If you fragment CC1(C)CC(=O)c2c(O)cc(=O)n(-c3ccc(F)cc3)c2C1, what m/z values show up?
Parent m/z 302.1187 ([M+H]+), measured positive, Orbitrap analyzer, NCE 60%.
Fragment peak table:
intense [30-100%]:
246.0560 [C13H9FNO3+] / 260.1079 [C15H15FNO2+] / 302.1188 [C17H17FNO3+]
moderate [5-30%]:
83.0487 [C5H7O+] / 136.0553 / 204.0453 [C11H7FNO2+] / 272.0719 [C15H11FNO3+]
